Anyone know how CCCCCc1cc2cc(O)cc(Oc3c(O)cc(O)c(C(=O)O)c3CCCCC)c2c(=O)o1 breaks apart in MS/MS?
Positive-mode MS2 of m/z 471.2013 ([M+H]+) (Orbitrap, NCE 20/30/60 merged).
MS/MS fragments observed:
tall [over 30%]:
150.0314 [C8H6O3+]; 177.0914 [C11H13O2+]; 205.0864 [C12H13O3+]; 249.1126 [C14H17O4+]; 453.1912 [C26H29O7+]; 471.2017 [C26H31O8+]
medium [5 to 30%]:
79.0543; 91.0543 [C7H7+]; 93.0699; 107.0492; 121.0286 [C7H5O2+]; 123.0442 [C7H7O2+]; 135.0443 [C8H7O2+]; 135.0806; 149.0599 [C9H9O2+]; 163.0392 [C9H7O3+]; 163.0756 [C10H11O2+]; 192.0421 [C10H8O4+]; 248.1048 [C14H16O4+]; 427.2123 [C25H31O6+]
